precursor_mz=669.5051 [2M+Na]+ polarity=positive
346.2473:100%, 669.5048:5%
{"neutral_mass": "323.2573", "formula": "C18H33N3O2", "instrument": "Bruker timsTOF Pro 2", "collision_energy": "20 eV", "ccs": "260.7"}
